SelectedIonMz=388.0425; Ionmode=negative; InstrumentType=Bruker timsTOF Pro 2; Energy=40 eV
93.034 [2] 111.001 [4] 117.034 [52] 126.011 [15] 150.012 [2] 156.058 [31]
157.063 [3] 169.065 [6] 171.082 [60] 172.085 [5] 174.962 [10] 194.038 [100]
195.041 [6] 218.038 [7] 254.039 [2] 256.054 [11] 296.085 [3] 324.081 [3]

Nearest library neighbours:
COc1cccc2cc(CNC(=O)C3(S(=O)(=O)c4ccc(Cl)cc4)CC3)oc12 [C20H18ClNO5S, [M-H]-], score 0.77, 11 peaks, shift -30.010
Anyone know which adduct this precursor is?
[M-H]-
Formula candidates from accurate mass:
C19H16ClNO4S (+2.4 ppm), C9H19F3NO8PS (-6.0 ppm), C9H17Cl2F4N5OS (+7.9 ppm); 192 CHNOPSFCl formulas within 10 ppm
What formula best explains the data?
C19H16ClNO4S
PRECURSOR_FORMULA:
C19H15ClNO4S-
Annotate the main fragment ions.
174.962 C6H4ClO2S-; 117.034 C8H5O-; 111.001 C6H4Cl-
Equivalents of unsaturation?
12
Candidate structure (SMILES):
o1c(CNC(=O)C2(S(=O)(=O)c3ccc(Cl)cc3)CC2)cc2ccccc12
Name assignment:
N-[(1-benzofuran-2-yl)methyl]-1-(4-chlorobenzenesulfonyl)cyclopropane-1-carboxamide
